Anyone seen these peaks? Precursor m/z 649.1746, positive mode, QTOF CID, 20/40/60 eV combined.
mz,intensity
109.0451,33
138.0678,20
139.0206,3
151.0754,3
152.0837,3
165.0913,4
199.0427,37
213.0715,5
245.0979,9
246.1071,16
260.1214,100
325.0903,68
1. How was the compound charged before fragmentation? [2M+H]+
2. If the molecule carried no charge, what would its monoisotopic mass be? 324.0832
3. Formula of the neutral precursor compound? C16H17FO4S
4. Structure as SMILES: COc1cc(C)c(S(=O)(=O)Cc2cccc(F)c2)cc1OC
5. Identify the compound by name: 1-[(3-fluorophenyl)methanesulfonyl]-4,5-dimethoxy-2-methylbenzene
